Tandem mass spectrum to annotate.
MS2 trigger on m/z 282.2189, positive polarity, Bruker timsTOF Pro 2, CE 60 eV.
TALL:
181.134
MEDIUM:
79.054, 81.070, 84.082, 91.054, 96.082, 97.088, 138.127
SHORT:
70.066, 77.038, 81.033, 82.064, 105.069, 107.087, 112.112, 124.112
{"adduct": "[M+H]+", "formula": "C15H27N3O2", "name": "3-hydroxy-N-{9-methyl-9-azabicyclo[3.3.1]nonan-3-yl}piperidine-1-carboxamide", "smiles": "CN1C2CCCC1CC(NC(=O)N1CCCC(O)C1)C2"}
